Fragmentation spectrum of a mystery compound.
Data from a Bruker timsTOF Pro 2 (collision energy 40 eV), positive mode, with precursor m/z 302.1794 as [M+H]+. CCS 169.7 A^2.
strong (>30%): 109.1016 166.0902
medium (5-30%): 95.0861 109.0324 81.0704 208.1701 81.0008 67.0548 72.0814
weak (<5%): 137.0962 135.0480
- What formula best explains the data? C15H27NO3S
- Identify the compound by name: 2-{bicyclo[2.2.1]heptan-2-yl}-N-[1-(ethanesulfonyl)propan-2-yl]-N-methylacetamide
- Top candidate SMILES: CCS(=O)(=O)CC(C)N(C)C(=O)CC1CC2CCC1C2
